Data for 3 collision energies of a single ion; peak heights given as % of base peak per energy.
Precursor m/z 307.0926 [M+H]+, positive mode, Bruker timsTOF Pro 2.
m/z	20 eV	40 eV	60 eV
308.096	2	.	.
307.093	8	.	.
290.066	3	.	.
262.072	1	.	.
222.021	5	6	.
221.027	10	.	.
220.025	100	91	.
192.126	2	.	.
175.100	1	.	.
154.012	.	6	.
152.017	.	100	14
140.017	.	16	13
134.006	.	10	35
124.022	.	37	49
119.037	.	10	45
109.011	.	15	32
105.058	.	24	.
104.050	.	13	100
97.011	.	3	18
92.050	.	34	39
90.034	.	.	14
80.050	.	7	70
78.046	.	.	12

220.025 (C8H8F2NO2S+) dominates at low energy and 104.050 (C7H6N+) at high energy.
Fragments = 220.025 C8H8F2NO2S+; 152.017 C7H6NOS+; 140.017 C6H6NOS+; 134.006 C7H4NS+; 124.022 C6H6NS+; 105.058 C7H7N+; 104.050 C7H6N+; 92.050 C6H6N+
Formula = C12H16F2N2O3S
Smiles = c1(S(=O)(=O)C(F)F)ccccc1NCC(C)(C)C(N)=O
Name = 3-[(2-difluoromethanesulfonylphenyl)amino]-2,2-dimethylpropanamide
